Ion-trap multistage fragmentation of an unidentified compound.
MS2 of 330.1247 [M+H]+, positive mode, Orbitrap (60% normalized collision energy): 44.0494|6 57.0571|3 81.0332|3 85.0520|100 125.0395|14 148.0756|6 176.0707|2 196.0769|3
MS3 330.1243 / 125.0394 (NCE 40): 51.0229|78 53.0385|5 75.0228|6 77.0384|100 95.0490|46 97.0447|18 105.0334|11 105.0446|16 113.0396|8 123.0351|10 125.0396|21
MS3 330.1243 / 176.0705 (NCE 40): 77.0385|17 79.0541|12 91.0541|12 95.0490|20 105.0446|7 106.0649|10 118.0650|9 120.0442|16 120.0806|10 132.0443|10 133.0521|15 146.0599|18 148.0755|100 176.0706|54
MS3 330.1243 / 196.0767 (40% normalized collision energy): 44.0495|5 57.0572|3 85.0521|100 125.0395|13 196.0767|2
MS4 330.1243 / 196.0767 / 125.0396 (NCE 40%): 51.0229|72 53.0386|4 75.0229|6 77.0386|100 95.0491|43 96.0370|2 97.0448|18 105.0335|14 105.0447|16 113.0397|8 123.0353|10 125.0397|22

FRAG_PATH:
C17H17FN3O3+, minus C10H11N3O2 gives C7H6FO+
C17H17FN3O3+, minus C7H7FN2O gives C10H10NO2+
C17H17FN3O3+, minus C7H6N2O gives C10H11FNO2+, minus C3H5NO gives C7H6FO+
Composition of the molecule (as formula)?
C17H16FN3O3
Assigned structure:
O=C(COc1ccccc1F)NCCn1cc(-c2ccoc2)cn1
